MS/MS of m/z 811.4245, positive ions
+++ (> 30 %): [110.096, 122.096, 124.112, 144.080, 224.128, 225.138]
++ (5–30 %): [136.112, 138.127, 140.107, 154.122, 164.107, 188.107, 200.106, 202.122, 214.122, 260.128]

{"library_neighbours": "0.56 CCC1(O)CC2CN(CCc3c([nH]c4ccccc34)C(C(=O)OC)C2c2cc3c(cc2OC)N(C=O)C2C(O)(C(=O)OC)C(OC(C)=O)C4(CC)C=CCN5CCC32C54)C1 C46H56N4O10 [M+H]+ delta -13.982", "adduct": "[M+H]+", "neutral_mass": "810.4204", "formula": "C46H58N4O9", "smiles": "CCC1(O)CC2CN(CCc3c([nH]c4ccccc34)C(C(=O)OC)(c3cc4c(cc3OC)N(C)C3C(O)(C(=O)OC)C(OC(C)=O)C5(CC)C=CCN6CCC43C65)C2)C1", "name": "vinblastine", "main_genus": "Catharanthus", "instrument": "Orbitrap ID-X", "collision_energy": "NCE 45%"}
